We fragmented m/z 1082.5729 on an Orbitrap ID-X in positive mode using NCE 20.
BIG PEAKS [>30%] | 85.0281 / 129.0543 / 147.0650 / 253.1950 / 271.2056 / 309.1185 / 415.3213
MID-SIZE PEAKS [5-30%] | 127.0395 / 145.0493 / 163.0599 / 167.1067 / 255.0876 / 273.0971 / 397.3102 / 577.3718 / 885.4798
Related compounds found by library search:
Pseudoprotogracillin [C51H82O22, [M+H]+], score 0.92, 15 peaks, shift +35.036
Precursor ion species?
[M+NH4]+
neutral_monoisotopic_mass:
1064.5403
Molecular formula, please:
C51H84O23
Assigned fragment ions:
147.0650 C6H11O4+, 129.0543 C6H9O3+, 85.0281 C4H5O2+
What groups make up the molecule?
alcohol; glycoside; steroid-type tetracycle
Proposed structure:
CC(CCC1(O)OC2CC3C4CC=C5CC(OC6OC(CO)C(OC7OC(CO)C(O)C(O)C7O)C(O)C6OC6OC(C)C(O)C(O)C6O)CCC5(C)C4CCC3(C)C2C1C)COC1OC(CO)C(O)C(O)C1O
Which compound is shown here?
Protodeltonin
Reported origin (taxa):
Balanites aegyptiaca, Trigonella foenum-graecum and others
